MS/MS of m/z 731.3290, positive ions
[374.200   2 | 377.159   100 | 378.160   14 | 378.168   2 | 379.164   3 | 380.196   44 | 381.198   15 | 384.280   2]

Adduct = [2M+Na]+
Neutral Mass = 354.1692
Formula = C19H22N4O3
Precursor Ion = C38H44N8NaO6+
Fragments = 377.159 C19H22N4NaO3+
Instrument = Bruker timsTOF Pro 2
Collision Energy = 20 eV
Ccs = 264.2
